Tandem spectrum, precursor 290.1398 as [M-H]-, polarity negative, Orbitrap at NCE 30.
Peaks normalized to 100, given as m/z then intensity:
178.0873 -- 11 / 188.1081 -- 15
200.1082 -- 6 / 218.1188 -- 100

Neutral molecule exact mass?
291.1471
Formula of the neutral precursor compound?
C16H21NO4
What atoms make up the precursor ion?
C16H20NO4-
Functional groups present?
carboxylic acid; amide; benzene ring
Annotation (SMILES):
O=C(O)CCN(Cc1ccccc1)C(=O)C1CCOCC1
